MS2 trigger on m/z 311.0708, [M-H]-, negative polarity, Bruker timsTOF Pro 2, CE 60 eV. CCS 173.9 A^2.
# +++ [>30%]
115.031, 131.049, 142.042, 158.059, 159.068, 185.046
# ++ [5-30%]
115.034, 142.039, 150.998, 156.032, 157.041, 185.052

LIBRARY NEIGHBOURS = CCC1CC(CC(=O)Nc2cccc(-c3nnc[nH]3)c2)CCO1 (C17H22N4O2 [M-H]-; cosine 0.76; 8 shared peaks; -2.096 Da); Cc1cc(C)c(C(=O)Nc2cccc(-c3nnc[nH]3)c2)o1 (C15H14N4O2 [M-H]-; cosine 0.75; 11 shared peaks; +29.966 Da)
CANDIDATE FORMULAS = C16H13ClN4O (+0.9 ppm), C14H17FN2OS2 (+4.6 ppm), C16H15F3OS (-4.8 ppm); 71 CHNOPSFCl formulas within 10 ppm
FORMULA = C16H13ClN4O
SMILES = O=C(Cc1cccc(Cl)c1)Nc1cccc(-c2nnc[nH]2)c1
NAME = 2-(3-chlorophenyl)-N-[3-(4H-1,2,4-triazol-3-yl)phenyl]acetamide
